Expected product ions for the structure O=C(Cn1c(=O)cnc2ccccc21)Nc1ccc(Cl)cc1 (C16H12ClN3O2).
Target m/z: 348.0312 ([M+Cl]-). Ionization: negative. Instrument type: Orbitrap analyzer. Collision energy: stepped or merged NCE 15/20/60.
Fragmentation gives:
348.0312;0.02
312.0539;1.00
159.0556;0.19
147.0555;0.02
145.0399;0.12
131.0607;0.31
129.0449;0.02
117.0452;0.03
